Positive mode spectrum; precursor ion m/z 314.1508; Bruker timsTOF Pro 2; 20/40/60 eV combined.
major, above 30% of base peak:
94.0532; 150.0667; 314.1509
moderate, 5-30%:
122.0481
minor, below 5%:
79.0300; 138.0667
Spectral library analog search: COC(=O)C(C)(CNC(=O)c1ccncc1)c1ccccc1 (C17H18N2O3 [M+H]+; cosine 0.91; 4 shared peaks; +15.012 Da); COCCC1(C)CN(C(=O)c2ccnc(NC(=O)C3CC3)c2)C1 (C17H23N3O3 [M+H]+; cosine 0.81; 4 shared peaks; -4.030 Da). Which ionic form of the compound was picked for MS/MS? [M+H]+. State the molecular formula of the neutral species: C17H19N3O3. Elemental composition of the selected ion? C17H20N3O3+. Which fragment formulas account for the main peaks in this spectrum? 150.0667 C7H8N3O+; 122.0481 C6H6N2O+; 94.0532 C5H6N2+; 79.0300 C4H3N2+. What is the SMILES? CCC(CNC(=O)c1cnnc(C)c1)(C(=O)O)c1ccccc1.
